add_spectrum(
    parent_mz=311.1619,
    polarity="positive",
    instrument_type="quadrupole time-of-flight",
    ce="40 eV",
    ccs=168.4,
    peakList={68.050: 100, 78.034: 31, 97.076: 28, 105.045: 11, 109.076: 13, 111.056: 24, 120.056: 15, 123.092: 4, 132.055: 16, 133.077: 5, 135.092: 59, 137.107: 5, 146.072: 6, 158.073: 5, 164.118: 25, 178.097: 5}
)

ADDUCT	[M+H]+
FORMULA	C16H18N6O
GROUPS	tertiary amine, pyridine, pyrazole
SMILES	N1(Cc2nc(-c3ccccn3)no2)CC(n2nc(C)cc2C)C1
NAME	2-(5-{[3-(3,5-dimethyl-1H-pyrazol-1-yl)azetidin-1-yl]methyl}-1,2,4-oxadiazol-3-yl)pyridine
